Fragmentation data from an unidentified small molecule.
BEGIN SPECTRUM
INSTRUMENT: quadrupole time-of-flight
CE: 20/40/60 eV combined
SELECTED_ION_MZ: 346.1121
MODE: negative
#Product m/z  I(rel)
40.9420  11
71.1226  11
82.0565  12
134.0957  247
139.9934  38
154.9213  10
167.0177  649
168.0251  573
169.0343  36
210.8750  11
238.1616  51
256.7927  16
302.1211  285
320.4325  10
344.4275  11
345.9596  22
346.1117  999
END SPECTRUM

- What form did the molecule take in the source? [M-H]-
- Which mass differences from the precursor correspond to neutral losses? CO2 (carbon dioxide) to 302.1211
- Formula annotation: C18H21NO4S
- Please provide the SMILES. Cc1cc(C)cc(N(C)S(=O)(=O)c2ccc(CCC(=O)O)cc2)c1
- Substance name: 3-{4-[(3,5-dimethylphenyl)(methyl)sulfamoyl]phenyl}propanoic acid
